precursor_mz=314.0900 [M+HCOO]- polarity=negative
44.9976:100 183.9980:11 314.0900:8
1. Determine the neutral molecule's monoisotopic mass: 269.0924
2. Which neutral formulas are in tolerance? C7H17Cl2N7 (-1.7 ppm), C10H12FN5O3 (-2.3 ppm), C11H16N3O3P (-4.2 ppm), C10H15ClF3N3 (+4.2 ppm); 10 CHNOPSFCl formulas within 5 ppm
3. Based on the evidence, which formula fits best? C10H12FN5O3
4. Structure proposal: Nc1ncnc2c1ncn2C1OC(CO)C(O)C1F
5. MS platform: Orbitrap ID-X
6. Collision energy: stepped or merged NCE 15/20/60
